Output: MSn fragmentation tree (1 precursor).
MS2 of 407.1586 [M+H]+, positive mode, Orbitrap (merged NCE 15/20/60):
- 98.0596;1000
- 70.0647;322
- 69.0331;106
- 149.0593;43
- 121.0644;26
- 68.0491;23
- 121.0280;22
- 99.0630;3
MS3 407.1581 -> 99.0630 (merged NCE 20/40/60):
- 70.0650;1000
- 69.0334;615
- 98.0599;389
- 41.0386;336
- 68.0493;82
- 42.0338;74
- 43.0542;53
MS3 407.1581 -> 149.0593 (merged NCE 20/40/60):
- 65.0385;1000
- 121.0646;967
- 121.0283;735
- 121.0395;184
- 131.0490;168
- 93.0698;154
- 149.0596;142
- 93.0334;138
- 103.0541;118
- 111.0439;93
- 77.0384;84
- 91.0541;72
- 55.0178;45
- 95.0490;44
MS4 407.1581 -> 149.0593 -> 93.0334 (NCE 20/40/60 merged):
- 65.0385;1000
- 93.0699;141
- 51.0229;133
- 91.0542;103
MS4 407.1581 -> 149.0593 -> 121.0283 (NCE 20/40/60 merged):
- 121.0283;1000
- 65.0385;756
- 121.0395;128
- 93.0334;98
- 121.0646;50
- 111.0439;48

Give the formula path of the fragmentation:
C21H22F3N2O3+ -(C12H13F3N2O)-> C9H9O2+ -(C3H4O)-> C6H5O+
C21H22F3N2O3+ -(C12H13F3N2O)-> C9H9O2+ -(C2H4)-> C7H5O2+
FORMULA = C21H21F3N2O3
SMILES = C(F)(F)(F)c1cccc(N(CN2CCCC2=O)C(=O)c2ccccc2OCC)c1
